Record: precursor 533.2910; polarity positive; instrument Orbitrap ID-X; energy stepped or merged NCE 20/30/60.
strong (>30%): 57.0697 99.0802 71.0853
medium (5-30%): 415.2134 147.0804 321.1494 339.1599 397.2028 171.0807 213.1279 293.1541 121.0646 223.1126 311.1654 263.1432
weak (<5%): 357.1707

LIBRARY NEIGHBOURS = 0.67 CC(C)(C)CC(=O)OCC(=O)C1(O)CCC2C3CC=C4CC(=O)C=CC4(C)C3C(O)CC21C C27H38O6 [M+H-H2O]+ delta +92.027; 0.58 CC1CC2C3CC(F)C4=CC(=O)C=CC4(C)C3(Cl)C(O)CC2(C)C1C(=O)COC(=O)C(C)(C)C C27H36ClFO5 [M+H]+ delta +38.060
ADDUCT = [M+H]+
FORMULA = C30H41FO7
FRAGMENTS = 321.1494 C18H22FO4+; 147.0804 C10H11O+; 99.0802 C6H11O+; 71.0853 C5H11+; 57.0697 C4H9+
CLASS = Lipids and lipid-like molecules > Steroids and steroid derivatives > Pregnane steroids
SMILES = C1=CC2(C)C(=CC1=O)CCC1C3CC4OC(C)(C)OC4(C(=O)COC(=O)CC(C)(C)C)C3(C)CC(O)C12F
NAME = Triamcinolone hexacetonide
